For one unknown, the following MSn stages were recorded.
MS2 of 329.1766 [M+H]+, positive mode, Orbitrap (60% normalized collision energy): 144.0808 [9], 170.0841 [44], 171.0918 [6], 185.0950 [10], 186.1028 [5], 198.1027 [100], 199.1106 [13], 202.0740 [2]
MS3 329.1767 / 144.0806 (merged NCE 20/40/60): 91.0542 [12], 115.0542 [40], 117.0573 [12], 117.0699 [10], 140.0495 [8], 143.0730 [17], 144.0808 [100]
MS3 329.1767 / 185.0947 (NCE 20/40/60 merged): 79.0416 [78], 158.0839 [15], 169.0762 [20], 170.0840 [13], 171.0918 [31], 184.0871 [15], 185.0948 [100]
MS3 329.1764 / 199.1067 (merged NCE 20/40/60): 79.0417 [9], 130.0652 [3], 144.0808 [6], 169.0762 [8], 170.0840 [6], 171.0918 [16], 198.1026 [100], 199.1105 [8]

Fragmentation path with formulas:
C21H21N4+, minus C11H11N3 gives C10H10N+
C21H21N4+, minus C10H10N gives C11H11N3+
Based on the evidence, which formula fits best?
C21H20N4
Compound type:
Indoles and derivatives / Tryptamines and derivatives
Enter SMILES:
c1ccc2c(CCNc3ccc(Nc4ccncc4)cc3)c[nH]c2c1
What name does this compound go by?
Serdemetan
